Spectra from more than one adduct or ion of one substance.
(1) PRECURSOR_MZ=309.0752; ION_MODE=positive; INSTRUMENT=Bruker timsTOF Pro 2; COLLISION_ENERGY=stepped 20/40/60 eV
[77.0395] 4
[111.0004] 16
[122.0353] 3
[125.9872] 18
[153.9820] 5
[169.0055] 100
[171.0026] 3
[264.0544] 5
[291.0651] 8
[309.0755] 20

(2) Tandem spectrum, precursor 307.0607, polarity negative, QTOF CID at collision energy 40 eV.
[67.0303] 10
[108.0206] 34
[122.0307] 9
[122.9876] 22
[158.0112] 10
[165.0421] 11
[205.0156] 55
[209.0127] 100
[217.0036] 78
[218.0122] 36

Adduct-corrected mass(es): 308.0679 from 309.0752 as [M+H]+; 308.0680 from 307.0607 as [M-H]-.
Question: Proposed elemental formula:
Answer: C13H13ClN4O3
Question: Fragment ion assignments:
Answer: from the [M+H]+ precursor, 291.0651 C13H12ClN4O2+, 264.0544 C12H11ClN3O2+, 169.0055 C8H6ClO2+, 111.0004 C6H4Cl+, 77.0395 C6H5+
Question: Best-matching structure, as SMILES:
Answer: COc1cc(Cl)ccc1C(=O)Nc1ccn(CC(N)=O)n1
